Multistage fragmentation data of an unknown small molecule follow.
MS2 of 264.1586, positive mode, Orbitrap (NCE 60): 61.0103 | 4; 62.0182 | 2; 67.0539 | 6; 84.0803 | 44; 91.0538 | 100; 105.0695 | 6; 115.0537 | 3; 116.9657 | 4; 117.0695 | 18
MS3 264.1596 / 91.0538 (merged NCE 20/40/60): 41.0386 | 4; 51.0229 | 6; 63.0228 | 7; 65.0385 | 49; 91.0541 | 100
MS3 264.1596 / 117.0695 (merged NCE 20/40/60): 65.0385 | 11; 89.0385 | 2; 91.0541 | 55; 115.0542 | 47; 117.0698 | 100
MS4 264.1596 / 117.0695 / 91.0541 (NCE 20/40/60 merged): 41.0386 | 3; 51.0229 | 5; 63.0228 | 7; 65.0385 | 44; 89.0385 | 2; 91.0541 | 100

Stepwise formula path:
C15H22NO3+, minus C8H15NO3 gives C7H7+
C15H22NO3+, minus C6H13NO3 gives C9H9+, minus C2H2 gives C7H7+
Q: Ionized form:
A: [M+H]+
Q: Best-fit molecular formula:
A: C15H21NO3
Q: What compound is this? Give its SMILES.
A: O=C(O)C1(NC(CO)Cc2ccccc2)CCCC1
